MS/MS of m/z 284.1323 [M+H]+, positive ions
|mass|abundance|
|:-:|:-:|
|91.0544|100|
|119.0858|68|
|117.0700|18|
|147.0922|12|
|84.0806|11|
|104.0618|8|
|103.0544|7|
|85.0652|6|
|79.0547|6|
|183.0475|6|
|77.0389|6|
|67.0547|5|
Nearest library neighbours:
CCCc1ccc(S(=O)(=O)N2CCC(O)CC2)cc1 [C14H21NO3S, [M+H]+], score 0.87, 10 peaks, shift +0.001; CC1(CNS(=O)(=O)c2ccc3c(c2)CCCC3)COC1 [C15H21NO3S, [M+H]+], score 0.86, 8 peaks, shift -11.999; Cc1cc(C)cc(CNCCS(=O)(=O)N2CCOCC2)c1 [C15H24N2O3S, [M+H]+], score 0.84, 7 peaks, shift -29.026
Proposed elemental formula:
C14H21NO3S
What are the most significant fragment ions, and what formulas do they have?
119.0858 C9H11+, 117.0700 C9H9+, 91.0544 C7H7+
Connectivity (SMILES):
C(NS(=O)(=O)c1ccc(C(C)C)cc1)C1CCCO1
Which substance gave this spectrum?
N-[(oxolan-2-yl)methyl]-4-(propan-2-yl)benzene-1-sulfonamide
MS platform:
Bruker timsTOF Pro 2
CE:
40 eV
Collision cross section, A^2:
166.5
